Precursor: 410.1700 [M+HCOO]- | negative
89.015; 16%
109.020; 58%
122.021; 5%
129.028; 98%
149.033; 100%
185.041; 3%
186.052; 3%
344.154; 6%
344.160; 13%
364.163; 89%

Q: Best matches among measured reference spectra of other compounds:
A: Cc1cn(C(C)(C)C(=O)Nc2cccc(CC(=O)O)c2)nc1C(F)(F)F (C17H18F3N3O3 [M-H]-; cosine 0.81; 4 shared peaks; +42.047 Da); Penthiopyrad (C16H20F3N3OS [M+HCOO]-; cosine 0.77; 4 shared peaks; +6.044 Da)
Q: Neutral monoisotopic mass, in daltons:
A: 365.1715
Q: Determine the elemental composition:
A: C19H22F3N3O
Q: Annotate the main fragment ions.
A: 364.163 C19H21F3N3O-; 149.033 C5H4F3N2-; 129.028 C5H3F2N2-; 109.020 C5H2FN2-; 89.015 C5HN2-
Q: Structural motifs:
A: amide; benzene ring; pyrazole; trifluoromethyl
Q: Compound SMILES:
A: Cc1cccc(C2(CNC(=O)c3cnn(CC(F)(F)F)c3)CCCC2)c1
Q: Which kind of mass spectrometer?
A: Bruker timsTOF Pro 2
Q: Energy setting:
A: 40 eV
Q: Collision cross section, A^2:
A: 194.1
